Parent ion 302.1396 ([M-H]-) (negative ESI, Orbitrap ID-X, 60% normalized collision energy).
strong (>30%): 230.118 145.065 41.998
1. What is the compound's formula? C17H21NO4
2. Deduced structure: O=C(NC1(C(=O)O)CCOCC1)c1ccc(C2CCC2)cc1
